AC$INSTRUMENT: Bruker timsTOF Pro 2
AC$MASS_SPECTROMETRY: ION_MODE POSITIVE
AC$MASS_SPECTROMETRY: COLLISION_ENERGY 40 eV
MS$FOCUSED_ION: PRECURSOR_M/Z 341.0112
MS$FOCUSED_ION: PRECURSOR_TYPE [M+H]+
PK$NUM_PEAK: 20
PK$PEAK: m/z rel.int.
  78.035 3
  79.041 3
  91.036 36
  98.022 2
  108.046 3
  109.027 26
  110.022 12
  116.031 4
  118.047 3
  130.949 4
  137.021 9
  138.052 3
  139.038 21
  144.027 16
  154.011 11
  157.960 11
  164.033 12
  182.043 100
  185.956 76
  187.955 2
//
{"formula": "C11H12BrF3N2O2", "smiles": "Cn1cc(Br)cc1C(=O)N1CCC(O)(C(F)(F)F)C1"}
